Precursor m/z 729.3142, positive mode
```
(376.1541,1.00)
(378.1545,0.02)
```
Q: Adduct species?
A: [2M+Na]+
Q: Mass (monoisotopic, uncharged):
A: 353.1639
Q: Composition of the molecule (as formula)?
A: C18H24FNO5
Q: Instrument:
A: Bruker timsTOF Pro 2
Q: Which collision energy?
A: 40 eV
Q: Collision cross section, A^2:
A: 250.7
